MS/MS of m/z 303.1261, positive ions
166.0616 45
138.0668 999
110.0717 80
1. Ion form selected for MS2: [M+H]+
2. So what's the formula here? C15H15FN4O2
3. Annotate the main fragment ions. 166.0616 C7H8N3O2+, 110.0717 C5H8N3+
4. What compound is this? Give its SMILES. Cc1cc(NC(=O)C(=O)N2CCc3cccc(F)c32)nn1C
5. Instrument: Bruker timsTOF Pro 2
6. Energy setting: 20/40/60 eV combined
7. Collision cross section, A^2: 171.9
